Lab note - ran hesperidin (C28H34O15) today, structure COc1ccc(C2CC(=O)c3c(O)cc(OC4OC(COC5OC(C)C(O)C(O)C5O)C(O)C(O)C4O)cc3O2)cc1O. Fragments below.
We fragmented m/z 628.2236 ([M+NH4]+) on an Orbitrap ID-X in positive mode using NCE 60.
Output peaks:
strong (>30%): 153.0180 177.0547
medium (5-30%): 67.0176 71.0489 85.0281 163.0388 171.0288 179.0340
weak (<5%): 68.9969 117.0333 137.0596 145.0283 149.0595 151.0753 303.0865
